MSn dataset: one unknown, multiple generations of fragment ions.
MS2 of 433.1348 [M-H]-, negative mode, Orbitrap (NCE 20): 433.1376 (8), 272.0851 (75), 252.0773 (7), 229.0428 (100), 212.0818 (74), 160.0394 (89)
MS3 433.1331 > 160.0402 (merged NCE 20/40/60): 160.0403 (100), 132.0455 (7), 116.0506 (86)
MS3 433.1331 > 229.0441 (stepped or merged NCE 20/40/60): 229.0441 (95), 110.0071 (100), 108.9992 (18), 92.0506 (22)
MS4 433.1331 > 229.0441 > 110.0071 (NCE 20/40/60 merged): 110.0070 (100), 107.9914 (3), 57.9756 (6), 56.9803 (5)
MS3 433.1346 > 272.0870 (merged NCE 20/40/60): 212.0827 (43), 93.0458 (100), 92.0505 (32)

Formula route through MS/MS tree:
C23H21N4O3S- -(C14H15N3OS)-> C9H6NO2-
C23H21N4O3S- -(C11H12N2O2)-> C12H9N2OS- -(C7H5NO)-> C5H4NS-
C23H21N4O3S- -(C9H7NO2)-> C14H14N3OS-
Formula: C23H22N4O3S
Smiles: O=C(CNC(=O)c1ccccc1)NCCSc1ccc(C(=O)Nc2ccccc2)cn1
Name: N-PHENYL-6-({2-[2-(PHENYLFORMAMIDO)ACETAMIDO]ETHYL}SULFANYL)PYRIDINE-3-CARBOXAMIDE
